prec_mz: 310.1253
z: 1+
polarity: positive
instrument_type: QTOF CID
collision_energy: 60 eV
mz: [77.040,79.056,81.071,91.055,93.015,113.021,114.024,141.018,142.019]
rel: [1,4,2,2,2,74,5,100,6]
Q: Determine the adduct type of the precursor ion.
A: [M+H]+
Q: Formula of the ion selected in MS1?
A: C16H18F2NO3+
Q: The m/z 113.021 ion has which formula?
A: C6H3F2+
Q: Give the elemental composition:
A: C16H17F2NO3
Q: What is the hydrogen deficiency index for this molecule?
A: 8
Q: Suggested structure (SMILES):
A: c1ccc(F)c(F)c1C(=O)N1C(C(=O)O)CC2CCCCC21
